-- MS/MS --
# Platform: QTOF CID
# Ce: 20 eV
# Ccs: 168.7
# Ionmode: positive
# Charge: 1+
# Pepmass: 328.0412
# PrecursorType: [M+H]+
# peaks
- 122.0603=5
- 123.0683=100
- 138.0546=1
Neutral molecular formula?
C14H14ClNO4S
Inferred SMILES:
COc1ccc(S(=O)(=O)Nc2ccc(C)c(O)c2)cc1Cl
